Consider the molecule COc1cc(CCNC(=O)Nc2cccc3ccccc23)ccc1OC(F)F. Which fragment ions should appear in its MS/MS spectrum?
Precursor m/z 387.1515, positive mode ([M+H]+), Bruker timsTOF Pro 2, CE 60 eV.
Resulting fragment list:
mz = np.array([91.0547,103.0548,117.0702,119.0496,127.0549,143.0736,144.0812,151.0759])
intensity = np.array([44,21,21,35,100,53,100,68])
